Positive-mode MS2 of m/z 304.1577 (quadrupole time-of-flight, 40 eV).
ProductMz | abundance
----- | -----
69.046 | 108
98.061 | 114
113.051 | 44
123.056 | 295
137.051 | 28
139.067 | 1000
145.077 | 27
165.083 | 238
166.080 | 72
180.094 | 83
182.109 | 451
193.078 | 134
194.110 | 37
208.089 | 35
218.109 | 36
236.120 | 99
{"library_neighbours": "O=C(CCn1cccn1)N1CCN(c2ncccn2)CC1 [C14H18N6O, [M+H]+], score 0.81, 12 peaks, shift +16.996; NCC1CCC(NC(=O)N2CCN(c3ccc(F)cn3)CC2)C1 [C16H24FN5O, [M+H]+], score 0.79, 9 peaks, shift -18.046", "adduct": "[M+H]+", "formula": "C15H18FN5O", "groups": "amide; pyridine; piperazine; pyrazole; aryl fluoride", "smiles": "O=C(CCn1cccn1)N1CCN(c2ncccc2F)CC1"}
